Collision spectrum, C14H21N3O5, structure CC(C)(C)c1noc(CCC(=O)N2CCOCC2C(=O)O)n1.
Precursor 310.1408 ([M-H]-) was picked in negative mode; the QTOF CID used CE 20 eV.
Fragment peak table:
strong (>30%): 197.0930
medium (5-30%): 310.1412 [C14H20N3O5-] 266.1514 [C13H20N3O3-] 209.0808 179.1194 130.0515 [C5H8NO3-] 96.0462 [C5H6NO-]
weak (<5%): 183.0776 167.0585 [C8H9NO3-] 164.0960 [C9H12N2O-] 121.0402 [C6H5N2O-] 86.0252 [C3H4NO2-]
